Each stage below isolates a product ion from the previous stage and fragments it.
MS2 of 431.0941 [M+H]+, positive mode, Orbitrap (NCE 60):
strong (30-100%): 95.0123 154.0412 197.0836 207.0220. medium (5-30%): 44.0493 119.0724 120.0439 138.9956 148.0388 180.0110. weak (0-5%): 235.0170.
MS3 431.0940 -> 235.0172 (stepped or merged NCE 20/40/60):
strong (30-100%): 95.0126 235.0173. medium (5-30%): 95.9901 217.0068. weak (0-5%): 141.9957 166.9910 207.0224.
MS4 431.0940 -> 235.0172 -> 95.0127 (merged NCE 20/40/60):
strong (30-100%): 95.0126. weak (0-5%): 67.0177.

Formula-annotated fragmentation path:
C20H20ClN4O3S+ -(C10H13ClN2)-> C10H7N2O3S+ -(C5H4N2OS)-> C5H3O2+
formula: C20H19ClN4O3S
smiles: O=C(Nc1nc(CC(=O)N2CCN(c3cccc(Cl)c3)CC2)cs1)c1ccco1
